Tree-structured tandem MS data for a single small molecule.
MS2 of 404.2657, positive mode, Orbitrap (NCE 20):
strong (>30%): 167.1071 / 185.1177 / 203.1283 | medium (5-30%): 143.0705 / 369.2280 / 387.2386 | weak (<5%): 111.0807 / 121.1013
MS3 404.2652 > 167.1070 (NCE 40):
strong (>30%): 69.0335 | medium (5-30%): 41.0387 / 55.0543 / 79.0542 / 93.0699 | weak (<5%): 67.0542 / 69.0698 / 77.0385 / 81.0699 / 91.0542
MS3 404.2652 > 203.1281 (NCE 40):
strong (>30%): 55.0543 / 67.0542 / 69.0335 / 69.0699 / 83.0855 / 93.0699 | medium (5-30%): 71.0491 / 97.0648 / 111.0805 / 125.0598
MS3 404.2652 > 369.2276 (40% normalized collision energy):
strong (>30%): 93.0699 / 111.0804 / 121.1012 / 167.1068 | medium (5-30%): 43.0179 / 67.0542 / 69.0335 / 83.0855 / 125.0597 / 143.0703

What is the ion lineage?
C20H38NO7+ -(C10H23NO5)-> C10H15O2+
C20H38NO7+ -(C10H19NO3)-> C10H19O4+
C20H38NO7+ -(H5NO)-> C20H33O6+
Selected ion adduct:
[M+NH4]+
What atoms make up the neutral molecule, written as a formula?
C20H34O7
What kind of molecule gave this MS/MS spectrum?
Carboxylic acids and derivatives / Dicarboxylic acids and derivatives
Putative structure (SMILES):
CC(O)CC1CCC(C(C)C(=O)OC(C)CC2CCC(C(C)C(=O)O)O2)O1
